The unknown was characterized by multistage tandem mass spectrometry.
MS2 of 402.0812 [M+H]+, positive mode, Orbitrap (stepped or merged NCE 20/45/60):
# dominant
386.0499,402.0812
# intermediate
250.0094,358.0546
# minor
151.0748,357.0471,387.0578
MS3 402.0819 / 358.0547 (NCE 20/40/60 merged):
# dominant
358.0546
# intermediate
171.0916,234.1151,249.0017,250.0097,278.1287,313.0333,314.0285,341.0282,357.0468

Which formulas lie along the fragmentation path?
C19H21BrN3O2+, minus C2H4O gives C17H17BrN3O+
Which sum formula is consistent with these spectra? C19H20BrN3O2. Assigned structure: COc1ccc(Nc2cc(C)nc3c(C)cc(Br)c(N)c23)cc1OC.
